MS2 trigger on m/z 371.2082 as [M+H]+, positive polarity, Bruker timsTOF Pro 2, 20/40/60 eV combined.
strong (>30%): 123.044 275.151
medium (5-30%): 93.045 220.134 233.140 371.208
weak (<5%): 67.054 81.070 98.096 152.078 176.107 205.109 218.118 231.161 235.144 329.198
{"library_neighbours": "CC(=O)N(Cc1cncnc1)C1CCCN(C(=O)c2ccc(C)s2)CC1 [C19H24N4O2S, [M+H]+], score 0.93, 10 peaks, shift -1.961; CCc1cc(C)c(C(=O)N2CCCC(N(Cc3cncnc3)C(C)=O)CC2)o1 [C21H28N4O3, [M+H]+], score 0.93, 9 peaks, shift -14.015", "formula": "C20H26N4O3", "fragments": "329.198 C18H25N4O2+, 275.151 C14H19N4O2+, 233.140 C12H17N4O+, 220.134 C13H18NO2+, 205.109 C10H13N4O+, 123.044 C7H7O2+, 93.045 C5H5N2+", "name": "N-[1-(3,5-dimethylfuran-2-carbonyl)azepan-4-yl]-N-[(pyrimidin-5-yl)methyl]acetamide", "smiles": "CC(=O)N(Cc1cncnc1)C1CCCN(C(=O)c2oc(C)cc2C)CC1"}
